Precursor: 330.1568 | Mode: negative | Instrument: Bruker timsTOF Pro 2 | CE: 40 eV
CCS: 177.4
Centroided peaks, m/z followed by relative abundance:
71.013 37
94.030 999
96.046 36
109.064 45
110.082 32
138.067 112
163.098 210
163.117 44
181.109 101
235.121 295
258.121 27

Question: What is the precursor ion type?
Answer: [M-H]-
Question: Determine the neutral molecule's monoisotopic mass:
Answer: 331.1644
Question: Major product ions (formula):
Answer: 235.121 C11H15N4O2-; 181.109 C8H13N4O-; 163.098 C8H11N4-; 138.067 C6H8N3O-; 96.046 C5H6NO-; 94.030 C5H4NO-; 71.013 C3H3O2-
Question: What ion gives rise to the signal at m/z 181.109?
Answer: C8H13N4O-
Question: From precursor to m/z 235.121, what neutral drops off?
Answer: C5H5NO
Question: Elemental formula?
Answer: C16H21N5O3
Question: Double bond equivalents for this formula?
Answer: 9
Question: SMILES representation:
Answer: CCc1n[nH]c(C2CN(C(=O)CCn3ccccc3=O)CCO2)n1
